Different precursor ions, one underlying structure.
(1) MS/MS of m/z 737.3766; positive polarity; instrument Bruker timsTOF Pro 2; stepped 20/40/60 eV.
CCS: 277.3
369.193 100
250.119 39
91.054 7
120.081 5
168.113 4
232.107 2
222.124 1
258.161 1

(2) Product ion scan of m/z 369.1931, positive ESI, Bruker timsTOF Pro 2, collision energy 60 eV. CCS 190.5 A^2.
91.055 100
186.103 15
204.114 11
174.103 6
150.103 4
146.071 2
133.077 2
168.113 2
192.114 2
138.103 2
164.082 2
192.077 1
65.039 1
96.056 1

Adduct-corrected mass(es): 368.1847 from 737.3766 as [2M+H]+; 368.1858 from 369.1931 as [M+H]+.
{"formula": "C20H24N4O3", "fragments": "from the [M+H]+ precursor, 204.114 C11H14N3O+, 186.103 C11H12N3+, 174.103 C10H12N3+, 150.103 C8H12N3+, 91.055 C7H7+", "smiles": "O=C(Nc1cc(C2CCOCC2)[nH]n1)C1CC(=O)N(Cc2ccccc2)C1"}
